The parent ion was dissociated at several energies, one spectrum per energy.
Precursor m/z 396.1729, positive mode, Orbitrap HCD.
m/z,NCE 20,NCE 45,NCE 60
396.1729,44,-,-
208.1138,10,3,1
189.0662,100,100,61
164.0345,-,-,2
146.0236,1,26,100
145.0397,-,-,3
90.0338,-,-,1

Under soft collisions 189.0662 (C10H9N2O2+) leads; under hard collisions 146.0236 (C8H4NO2+) leads.
What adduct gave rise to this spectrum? [M+H]+
For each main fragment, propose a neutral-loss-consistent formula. 208.1138 C12H15FNO+, 189.0662 C10H9N2O2+, 146.0236 C8H4NO2+
Molecular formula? C22H22FN3O3
Compound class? Organooxygen compounds / Carbonyl compounds
Proposed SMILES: O=C(c1ccc(F)cc1)C1CCN(CCn2c(=O)[nH]c3ccccc3c2=O)CC1
Which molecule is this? Ketanserin
